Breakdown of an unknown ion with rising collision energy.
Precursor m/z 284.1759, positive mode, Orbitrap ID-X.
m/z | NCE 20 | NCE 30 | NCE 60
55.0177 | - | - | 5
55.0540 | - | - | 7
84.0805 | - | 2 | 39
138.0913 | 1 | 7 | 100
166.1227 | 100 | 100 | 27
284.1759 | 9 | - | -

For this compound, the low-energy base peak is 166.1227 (C10H16NO+) and the high-energy base peak is 138.0913 (C8H12NO+).
1. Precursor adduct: [M+H]+
2. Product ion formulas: 166.1227 C10H16NO+; 138.0913 C8H12NO+; 84.0805 C5H10N+
3. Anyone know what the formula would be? C17H21N3O
4. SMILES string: O=C(C1CCC1)N1CCCC1Cn1cnc2ccccc21
